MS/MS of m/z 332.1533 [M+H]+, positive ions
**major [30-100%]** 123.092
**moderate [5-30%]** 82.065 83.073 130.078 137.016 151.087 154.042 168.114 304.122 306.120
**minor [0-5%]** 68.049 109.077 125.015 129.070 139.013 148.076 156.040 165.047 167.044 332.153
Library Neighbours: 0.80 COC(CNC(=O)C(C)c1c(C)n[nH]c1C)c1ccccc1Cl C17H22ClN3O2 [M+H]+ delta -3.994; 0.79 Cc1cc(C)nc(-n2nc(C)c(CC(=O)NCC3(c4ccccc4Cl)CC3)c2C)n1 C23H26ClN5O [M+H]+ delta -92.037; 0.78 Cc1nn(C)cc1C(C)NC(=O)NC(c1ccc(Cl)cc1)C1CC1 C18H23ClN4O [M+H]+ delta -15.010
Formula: C18H22ClN3O
Fragments: 304.122 C16H19ClN3O+, 151.087 C8H11N2O+, 137.016 C8H6Cl+, 123.092 C7H11N2+, 82.065 C5H8N+
Groups: amide; benzene ring; pyrazole; aryl chloride
Smiles: Cc1nn(C)c(C)c1CC(=O)NC1(c2ccc(Cl)cc2)CCC1
Instrument: Bruker timsTOF Pro 2
Collision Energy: 40 eV
Ccs: 182.5
